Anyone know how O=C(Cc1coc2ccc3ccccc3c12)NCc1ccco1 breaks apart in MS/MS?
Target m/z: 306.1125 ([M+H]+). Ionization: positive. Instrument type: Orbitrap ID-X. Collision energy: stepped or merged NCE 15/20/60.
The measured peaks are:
mz;Relative;annotation
238.086;0.73;C15H12NO2+
221.060;0.09;C15H9O2+
210.091;0.04;C14H12NO+
209.060;0.15;C14H9O2+
195.080;0.03;
181.065;0.28;C13H9O+
153.069;0.05;C12H9+
81.033;1.00;C5H5O+
53.038;0.17;C4H5+
